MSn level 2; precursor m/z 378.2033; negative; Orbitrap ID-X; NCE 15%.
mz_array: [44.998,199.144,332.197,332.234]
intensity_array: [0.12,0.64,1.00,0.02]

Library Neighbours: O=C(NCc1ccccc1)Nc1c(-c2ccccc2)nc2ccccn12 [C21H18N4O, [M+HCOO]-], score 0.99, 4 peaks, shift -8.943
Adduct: [M+HCOO]-
Candidate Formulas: C18H27N3O3 (-0.4 ppm), C13H28ClN7O (+2.1 ppm), C11H27N9OS (-2.5 ppm), C13H27F4N3O2 (+3.5 ppm), C11H24FN9O2 (+4.2 ppm); 9 CHNOPSFCl formulas within 5 ppm
Formula: C18H27N3O3
Fragments: 332.197 C18H26N3O3-, 199.144 C10H19N2O2-
Groups: amide, methoxy, urea, benzene ring, piperidine
Smiles: COCC(C)NC(=O)C1CCCN(C(=O)Nc2cccc(C)c2)C1
